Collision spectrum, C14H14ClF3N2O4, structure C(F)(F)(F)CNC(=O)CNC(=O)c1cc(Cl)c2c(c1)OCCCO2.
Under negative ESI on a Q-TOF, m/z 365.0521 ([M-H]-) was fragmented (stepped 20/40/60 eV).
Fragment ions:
| m/z | rel. int. | ion |
|---|---|---|
| 345.0466 | 100 | C14H12ClF2N2O4- |
| 305.0339 | 53 | C14H10ClN2O4- |
| 365.0525 | 37 | C14H13ClF3N2O4- |
| 325.0400 | 10 | C14H11ClFN2O4- |
| 95.0255 | 6 | C4H3N2O- |
| 115.0311 | 5 | C4H4FN2O- |
| 262.0272 | 4 | C13H9ClNO3- |
| 263.9947 | 4 |  |
| 111.0253 | 4 |  |
| 266.0228 | 3 | C12H9ClNO4- |
| 220.9874 | 3 | C10H4ClNO3- |
| 113.0159 | 2 | C4H2FN2O- |
| 86.0048 | 2 | C3HFNO- |
| 65.9991 | 2 | C3NO- |
Ion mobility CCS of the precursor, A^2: 182.2
